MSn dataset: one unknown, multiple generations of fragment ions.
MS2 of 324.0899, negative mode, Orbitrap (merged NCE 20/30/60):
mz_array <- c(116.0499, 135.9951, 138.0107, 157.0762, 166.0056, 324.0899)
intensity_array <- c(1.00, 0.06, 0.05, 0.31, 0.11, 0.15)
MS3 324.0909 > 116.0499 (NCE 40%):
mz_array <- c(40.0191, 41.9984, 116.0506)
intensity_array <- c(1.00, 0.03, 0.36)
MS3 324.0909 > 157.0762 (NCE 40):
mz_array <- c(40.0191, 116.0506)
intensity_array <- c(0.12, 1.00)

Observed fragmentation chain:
C18H15ClN3O- -(C10H9ClN2O)-> C8H6N-
C18H15ClN3O- -(C8H6ClNO)-> C10H9N2-
Identify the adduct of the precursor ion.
[M-H]-
Elemental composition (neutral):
C18H16ClN3O
Output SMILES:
Cc1cc(C(=O)NCc2ccc(Cl)cc2)n(-c2ccccc2)n1
Title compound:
N-[(4-CHLOROPHENYL)METHYL]-3-METHYL-1-PHENYL-1H-PYRAZOLE-5-CARBOXAMIDE
